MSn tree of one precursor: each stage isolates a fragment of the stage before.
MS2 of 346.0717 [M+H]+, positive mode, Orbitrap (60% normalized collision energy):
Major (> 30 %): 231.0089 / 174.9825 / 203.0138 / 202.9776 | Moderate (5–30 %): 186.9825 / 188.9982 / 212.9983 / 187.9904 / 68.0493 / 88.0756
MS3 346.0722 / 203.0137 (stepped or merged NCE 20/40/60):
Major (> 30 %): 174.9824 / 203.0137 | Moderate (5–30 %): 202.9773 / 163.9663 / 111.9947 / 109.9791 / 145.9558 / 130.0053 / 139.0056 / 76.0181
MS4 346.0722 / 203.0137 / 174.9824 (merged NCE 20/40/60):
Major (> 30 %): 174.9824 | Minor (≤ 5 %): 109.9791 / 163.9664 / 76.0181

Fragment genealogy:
C14H18Cl2N3O3+, minus C6H9NO3 gives C8H9Cl2N2+, minus C2H4 gives C6H5Cl2N2+
{"formula": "C14H17Cl2N3O3", "smiles": "O=C(C1CN(c2ncc(Cl)cc2Cl)CCO1)N1CCOCC1"}
